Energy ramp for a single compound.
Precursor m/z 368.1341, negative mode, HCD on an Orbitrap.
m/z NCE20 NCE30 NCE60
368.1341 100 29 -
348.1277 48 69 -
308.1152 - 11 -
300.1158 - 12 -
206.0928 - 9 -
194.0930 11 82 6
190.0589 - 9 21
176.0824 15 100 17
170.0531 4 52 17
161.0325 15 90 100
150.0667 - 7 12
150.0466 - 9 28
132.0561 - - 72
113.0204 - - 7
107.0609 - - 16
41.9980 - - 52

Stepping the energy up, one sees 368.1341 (C16H17F3N5O2-) lose its lead to 161.0325 (C6H4F3N2-).
1. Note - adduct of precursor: [M-H]-
2. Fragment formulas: 348.1277 C16H16F2N5O2-; 308.1152 C16H14N5O2-; 194.0930 C9H12N3O2-; 190.0589 C7H7F3N3-; 176.0824 C9H10N3O-; 170.0531 C7H6F2N3-; 161.0325 C6H4F3N2-; 150.0667 C7H8N3O-
3. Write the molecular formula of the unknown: C16H18F3N5O2
4. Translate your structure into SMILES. C1c2c(C(=O)N3CCc4[nH]nc(C(F)(F)F)c4C3)n[nH]c2C(C)OC1C
